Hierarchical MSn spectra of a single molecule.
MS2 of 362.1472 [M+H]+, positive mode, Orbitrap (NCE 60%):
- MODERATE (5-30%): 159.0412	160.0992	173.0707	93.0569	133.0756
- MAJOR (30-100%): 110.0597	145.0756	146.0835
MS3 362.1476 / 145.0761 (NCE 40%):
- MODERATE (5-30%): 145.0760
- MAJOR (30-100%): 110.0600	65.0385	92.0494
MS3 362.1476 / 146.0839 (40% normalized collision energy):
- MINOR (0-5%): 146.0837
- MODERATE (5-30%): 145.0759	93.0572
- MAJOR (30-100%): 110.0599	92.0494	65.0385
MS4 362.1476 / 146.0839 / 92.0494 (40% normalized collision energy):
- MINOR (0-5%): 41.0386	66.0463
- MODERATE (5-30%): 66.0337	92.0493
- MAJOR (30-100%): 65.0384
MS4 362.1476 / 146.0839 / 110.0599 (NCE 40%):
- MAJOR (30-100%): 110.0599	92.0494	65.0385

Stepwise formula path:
C19H19F3N3O+, minus C10H10F3NO gives C9H9N2+
C19H19F3N3O+, minus C10H9F3NO gives C9H10N2+
formula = C19H18F3N3O
smiles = Cc1ccn2c(C(=O)N(C)Cc3cccc(C(F)(F)F)c3)c(C)nc2c1
name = N,2,7-trimethyl-N-[3-(trifluoromethyl)benzyl]imidazo[1,2-a]pyridine-3-carboxamide
